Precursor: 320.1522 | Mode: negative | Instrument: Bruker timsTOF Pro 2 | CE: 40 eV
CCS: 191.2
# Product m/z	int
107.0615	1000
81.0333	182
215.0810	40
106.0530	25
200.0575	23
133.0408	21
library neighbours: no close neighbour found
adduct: [M-H]-
candidate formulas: C15H28FNOS2 (-0.5 ppm), C18H19N5O (+1.6 ppm), C17H23NO5 (+5.8 ppm); 27 CHNOPSFCl formulas within 10 ppm
formula: C18H19N5O
precursor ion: C18H18N5O-
rdbe: 12
groups: amide, benzene ring, pyrazole
smiles: CC(c1ccccc1)n1cc(NC(=O)c2c[nH]nc2C2CC2)cn1
